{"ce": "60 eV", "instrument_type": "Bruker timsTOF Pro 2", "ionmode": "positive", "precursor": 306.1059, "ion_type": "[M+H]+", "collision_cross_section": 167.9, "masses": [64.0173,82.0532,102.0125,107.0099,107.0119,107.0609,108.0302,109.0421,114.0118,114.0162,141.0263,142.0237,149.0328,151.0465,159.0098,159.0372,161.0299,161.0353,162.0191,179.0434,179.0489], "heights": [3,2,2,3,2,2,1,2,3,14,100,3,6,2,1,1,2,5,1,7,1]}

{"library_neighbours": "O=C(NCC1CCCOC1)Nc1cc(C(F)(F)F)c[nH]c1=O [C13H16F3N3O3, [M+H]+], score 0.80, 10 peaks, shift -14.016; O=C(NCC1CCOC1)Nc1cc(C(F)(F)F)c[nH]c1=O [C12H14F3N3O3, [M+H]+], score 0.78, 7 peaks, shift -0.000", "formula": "C12H14F3N3O3", "smiles": "O=C(Nc1cc(C(F)(F)F)c[nH]c1=O)NC1CCOCC1"}
